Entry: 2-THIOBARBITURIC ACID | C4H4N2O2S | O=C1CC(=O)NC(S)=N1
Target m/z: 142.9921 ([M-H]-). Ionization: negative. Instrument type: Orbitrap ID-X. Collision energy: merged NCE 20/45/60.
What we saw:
<mz>142.9912 75.0015 57.9751 41.0140</mz>
<intensity>1000 702 146 75</intensity>
<label>"" "CH3N2S-" "CNS-" "CHN2-"</label>
